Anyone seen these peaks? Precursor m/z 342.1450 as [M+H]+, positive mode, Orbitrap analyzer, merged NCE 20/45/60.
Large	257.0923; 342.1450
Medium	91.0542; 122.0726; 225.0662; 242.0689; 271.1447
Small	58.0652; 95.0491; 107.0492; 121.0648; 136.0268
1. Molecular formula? C18H19N3O4
2. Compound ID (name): AUT1
3. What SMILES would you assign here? c1cc(Oc2ccc(C)c(OC)c2)ncc1N1C(=O)NC(CC)C1=O
